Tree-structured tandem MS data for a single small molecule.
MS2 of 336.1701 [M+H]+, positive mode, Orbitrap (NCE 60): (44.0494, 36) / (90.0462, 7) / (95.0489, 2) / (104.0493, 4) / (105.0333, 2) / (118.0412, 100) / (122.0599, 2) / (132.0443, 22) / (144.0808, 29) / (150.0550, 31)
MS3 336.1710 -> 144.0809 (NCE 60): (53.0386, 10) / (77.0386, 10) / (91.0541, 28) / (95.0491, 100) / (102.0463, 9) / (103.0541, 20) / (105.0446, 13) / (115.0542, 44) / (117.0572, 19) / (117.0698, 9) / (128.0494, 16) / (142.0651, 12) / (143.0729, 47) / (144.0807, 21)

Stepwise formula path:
C20H22N3O2+ -(C10H12N2O2)-> C10H10N+
Molecular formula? C20H21N3O2
What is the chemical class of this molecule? Indoles and derivatives / N-alkylindoles
Record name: Tubastatin A
Enter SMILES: CN1CCc2c(c3ccccc3n2Cc2ccc(C(=O)NO)cc2)C1
